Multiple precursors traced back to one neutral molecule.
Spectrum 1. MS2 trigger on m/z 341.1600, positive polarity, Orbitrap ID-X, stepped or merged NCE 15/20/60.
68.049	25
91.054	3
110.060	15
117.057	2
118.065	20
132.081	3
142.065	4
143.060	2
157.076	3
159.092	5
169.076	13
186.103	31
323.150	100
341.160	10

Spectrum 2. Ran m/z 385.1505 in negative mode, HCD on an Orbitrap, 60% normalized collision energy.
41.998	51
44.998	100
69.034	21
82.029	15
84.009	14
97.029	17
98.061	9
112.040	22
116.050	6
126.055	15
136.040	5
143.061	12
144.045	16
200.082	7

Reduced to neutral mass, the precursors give 340.1527 from 341.1600 as [M+H]+; 340.1523 from 385.1505 as [M+HCOO]-.
FORMULA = C18H20N4O3
FRAGMENTS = from the [M+HCOO]- precursor, 144.045 C9H6NO-; 126.055 C6H8NO2-; 84.009 C3H2NO2-; 82.029 C4H4NO-; 41.998 CNO-
SMILES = Cc1noc(C)c1CC(=O)NCC(O)c1ccc(-n2cccn2)cc1
